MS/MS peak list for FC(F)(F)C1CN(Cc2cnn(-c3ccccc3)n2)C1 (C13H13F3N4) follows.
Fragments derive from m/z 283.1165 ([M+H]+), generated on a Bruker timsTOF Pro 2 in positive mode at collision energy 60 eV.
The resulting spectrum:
> 30 %: [77.040 [C6H5+]	103.055]
5–30 %: [91.043	102.047]
≤ 5 %: [158.072 [C9H8N3+]]
